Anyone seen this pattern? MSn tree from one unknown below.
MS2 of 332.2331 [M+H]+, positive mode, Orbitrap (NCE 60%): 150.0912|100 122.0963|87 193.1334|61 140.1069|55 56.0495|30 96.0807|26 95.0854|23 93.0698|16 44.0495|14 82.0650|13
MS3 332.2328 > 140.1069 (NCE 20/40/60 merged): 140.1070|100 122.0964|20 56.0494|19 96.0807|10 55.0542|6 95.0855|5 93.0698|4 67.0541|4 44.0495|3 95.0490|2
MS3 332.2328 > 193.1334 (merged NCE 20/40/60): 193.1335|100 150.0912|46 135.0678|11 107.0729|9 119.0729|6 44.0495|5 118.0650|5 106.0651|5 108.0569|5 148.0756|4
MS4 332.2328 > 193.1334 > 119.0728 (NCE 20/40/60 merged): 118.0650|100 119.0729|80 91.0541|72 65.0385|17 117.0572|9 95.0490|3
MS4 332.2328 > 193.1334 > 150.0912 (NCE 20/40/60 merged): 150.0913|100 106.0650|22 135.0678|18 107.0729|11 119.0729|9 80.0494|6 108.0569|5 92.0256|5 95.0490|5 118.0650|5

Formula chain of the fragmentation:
C19H30N3O2+ -(C11H16N2O)-> C8H14NO+
C19H30N3O2+ -(C8H13NO)-> C11H17N2O+ -(C3H8NO)-> C8H9N+
C19H30N3O2+ -(C8H13NO)-> C11H17N2O+ -(C2H5N)-> C9H12NO+
1. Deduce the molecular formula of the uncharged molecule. C19H29N3O2
2. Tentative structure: COc1cccc(N2CCN(C(=O)CCC3CCNCC3)CC2)c1
